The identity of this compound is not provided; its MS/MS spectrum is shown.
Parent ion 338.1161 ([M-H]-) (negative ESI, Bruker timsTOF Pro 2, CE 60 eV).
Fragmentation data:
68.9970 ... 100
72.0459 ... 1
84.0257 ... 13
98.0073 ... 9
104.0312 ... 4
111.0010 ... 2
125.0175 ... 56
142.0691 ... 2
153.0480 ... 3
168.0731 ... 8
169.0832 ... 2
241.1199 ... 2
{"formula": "C13H20F3N3O2S", "smiles": "Cc1nc(CC(C)C)c(NC(=O)N(C)CC(O)C(F)(F)F)s1"}
